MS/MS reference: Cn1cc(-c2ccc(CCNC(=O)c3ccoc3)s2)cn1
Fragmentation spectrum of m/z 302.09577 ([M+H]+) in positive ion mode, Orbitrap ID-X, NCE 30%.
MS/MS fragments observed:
62.01826 153; 95.01262 377; 150.03710 82; 164.05280 83; 178.05589 23; 179.06380 35; 191.06368 999; 302.09565 226
